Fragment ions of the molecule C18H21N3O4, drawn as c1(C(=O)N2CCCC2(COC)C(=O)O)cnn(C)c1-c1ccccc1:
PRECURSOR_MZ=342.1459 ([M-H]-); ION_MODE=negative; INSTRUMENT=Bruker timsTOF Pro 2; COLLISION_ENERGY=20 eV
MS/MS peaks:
| m/z | rel. int. |
|---|---|
| 342.147 | 47 |
| 266.131 | 58 |
| 238.104 | 4 |
| 188.083 | 100 |
| 183.056 | 38 |
| 182.048 | 3 |
| 173.059 | 3 |
| 82.067 | 13 |
CCS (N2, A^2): 181.3
